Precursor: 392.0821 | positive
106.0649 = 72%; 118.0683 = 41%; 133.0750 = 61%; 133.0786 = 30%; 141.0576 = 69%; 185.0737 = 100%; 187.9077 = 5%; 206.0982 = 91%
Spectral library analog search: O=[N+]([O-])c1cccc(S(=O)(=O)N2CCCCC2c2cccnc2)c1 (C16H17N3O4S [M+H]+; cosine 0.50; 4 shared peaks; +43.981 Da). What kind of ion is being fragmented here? [M+H]+. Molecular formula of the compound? C18H18ClN3O3S. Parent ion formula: C18H19ClN3O3S+. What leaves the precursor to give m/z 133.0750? C10H10ClNO3S. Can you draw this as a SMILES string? NS(=O)(=O)N1CCc2ccc(NC(=O)C3CC3c3cccc(Cl)c3)cc21. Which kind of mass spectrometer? Bruker timsTOF Pro 2. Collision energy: 60 eV. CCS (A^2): 213.8.
